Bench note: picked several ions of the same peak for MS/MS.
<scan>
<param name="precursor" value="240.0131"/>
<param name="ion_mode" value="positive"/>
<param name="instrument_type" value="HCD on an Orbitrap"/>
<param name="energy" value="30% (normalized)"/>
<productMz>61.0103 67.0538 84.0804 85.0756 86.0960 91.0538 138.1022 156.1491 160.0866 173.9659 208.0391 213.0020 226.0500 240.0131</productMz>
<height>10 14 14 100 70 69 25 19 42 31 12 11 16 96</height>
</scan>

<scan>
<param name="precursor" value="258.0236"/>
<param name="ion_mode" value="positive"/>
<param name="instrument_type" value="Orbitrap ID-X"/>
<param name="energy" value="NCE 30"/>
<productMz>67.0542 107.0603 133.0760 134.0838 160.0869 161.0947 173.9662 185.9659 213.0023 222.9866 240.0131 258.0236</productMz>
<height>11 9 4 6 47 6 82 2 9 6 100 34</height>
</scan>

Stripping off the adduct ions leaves 257.0164 from 240.0131 as [M+H-H2O]+; 257.0163 from 258.0236 as [M+H]+.
Q: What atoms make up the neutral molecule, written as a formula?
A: C9H12BrN3O
Q: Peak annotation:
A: from the [M+H-H2O]+ precursor, 173.9659 C4H5BrN3+, 160.0866 C9H10N3+, 84.0804 C5H10N+, 67.0538 C5H7+
Q: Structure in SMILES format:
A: n1cnc(NCC2(O)CCC2)c(Br)c1
